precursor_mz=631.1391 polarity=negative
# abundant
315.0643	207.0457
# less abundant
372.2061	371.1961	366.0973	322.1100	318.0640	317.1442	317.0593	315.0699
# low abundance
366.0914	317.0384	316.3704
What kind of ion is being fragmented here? [2M-H]-. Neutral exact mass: 316.0727. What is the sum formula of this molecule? C15H13ClN4O2. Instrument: Bruker timsTOF Pro 2. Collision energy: 20/40/60 eV combined. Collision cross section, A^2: 253.8.
